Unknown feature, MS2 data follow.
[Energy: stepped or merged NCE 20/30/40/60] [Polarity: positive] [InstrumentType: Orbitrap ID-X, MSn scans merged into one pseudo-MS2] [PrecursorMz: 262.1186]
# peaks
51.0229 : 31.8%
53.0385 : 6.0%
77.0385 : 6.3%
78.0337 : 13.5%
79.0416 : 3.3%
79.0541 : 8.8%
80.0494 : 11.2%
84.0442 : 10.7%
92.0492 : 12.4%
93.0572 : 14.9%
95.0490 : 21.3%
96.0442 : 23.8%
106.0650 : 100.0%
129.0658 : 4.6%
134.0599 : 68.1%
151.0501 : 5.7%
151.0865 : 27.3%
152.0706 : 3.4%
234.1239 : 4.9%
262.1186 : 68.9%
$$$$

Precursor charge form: [M+H]+
Mass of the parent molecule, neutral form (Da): 261.1113
Formula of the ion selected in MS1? C13H16N3O3+
Interpreted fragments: 151.0865 C8H11N2O+; 134.0599 C8H8NO+; 106.0650 C7H8N+; 96.0442 C5H6NO+; 51.0229 C4H3+
Calculated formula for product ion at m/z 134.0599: C8H8NO+
Lost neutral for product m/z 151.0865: C5H5NO2
Anyone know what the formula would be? C13H15N3O3
Rings/DBs: 8
functional_groups: amide, imide, pyridine
Translate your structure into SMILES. O=C1CCC(NC(=O)CCc2cccnc2)C(=O)N1
